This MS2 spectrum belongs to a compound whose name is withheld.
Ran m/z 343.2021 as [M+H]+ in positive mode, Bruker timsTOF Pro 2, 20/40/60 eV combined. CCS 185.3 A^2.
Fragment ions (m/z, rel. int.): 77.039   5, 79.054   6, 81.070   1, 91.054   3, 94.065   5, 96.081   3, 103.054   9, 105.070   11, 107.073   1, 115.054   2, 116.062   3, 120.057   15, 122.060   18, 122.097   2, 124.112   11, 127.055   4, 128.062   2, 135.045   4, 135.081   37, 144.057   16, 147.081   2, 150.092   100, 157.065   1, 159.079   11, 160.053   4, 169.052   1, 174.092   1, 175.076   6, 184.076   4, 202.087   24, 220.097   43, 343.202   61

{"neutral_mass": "342.1943", "precursor_ion": "C20H27N2O3+", "formula": "C20H26N2O3", "smiles": "c1ccc(C2CC(O)CN2C(=O)c2cc(C)n(CC)c2C)cc1OC"}
